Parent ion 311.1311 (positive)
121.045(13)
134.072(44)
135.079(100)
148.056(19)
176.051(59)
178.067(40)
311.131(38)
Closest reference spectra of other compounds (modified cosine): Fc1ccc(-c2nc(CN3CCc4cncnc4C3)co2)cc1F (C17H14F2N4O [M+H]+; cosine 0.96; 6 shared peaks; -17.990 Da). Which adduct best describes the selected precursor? [M+H]+. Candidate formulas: C17H15FN4O (+2.7 ppm), C9H19FN6O3S (+4.8 ppm), C12H22O9 (-8.3 ppm); 39 CHNOPSFCl formulas within 10 ppm. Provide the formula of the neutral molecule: C17H15FN4O. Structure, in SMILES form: Fc1cccc(-c2nc(CN3CCc4cncnc4C3)co2)c1. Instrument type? Bruker timsTOF Pro 2. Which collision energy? 20 eV. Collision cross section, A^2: 175.4.
